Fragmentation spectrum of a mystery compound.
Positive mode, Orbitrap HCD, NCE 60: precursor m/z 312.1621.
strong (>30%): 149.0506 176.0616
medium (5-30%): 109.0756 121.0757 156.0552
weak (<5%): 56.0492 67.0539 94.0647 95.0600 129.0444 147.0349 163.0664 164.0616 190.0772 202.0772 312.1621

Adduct [M+H]+ -> M = 312.1621 - 1.0073 = 311.1548 Da
11 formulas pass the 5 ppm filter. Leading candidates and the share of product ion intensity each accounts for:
C17H18FN5 +0.6 ppm, 100%
C10H26N5O2PS +1.1 ppm, 13%
C9H22FN7O2S +2.7 ppm, 11%
C14H19F2N5O -3.0 ppm, 93%
Record: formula C17H18FN5; mass accuracy +0.6 ppm; RDBE 11; chosen by fragment support.
Fragment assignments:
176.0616 C9H7FN3+, loss of C8H12N2
164.0616 C8H7FN3+, loss of C9H12N2
156.0552 C9H6N3+, loss of C8H13FN2
149.0506 C8H6FN2+, loss of C9H13N3
121.0757 C7H9N2+, loss of C10H10FN3
109.0756 C6H9N2+, loss of C11H10FN3
95.0600 C5H7N2+, loss of C12H12FN3
The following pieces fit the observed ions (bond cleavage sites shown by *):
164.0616 *N(*)c1ncnc2c(F)cccc12
149.0506 *c1ncnc2c(F)cccc12
95.0600 *C(*)c1cn[nH]c1C
The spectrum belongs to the C17H18FN5 compound Cc1[nH]ncc1C1CCN(c2ncnc3c(F)cccc23)CC1.
